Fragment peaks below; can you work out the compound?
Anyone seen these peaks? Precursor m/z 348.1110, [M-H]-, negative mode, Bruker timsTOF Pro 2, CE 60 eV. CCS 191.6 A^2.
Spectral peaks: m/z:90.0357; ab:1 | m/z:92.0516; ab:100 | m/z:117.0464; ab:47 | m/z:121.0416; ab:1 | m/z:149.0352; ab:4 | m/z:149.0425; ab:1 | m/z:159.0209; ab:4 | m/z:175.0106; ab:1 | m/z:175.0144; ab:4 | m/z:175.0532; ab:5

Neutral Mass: 349.1175
Fragments: 175.0532 C9H7N2O2-; 175.0144 C8H3N2O3-; 159.0209 C8H3N2O2-; 117.0464 C7H5N2-; 92.0516 C6H6N-
Formula: C18H15N5O3
Rdbe: 14
Smiles: CC1Oc2ccc(NC(=O)c3cnn(-c4ccccc4)n3)cc2NC1=O
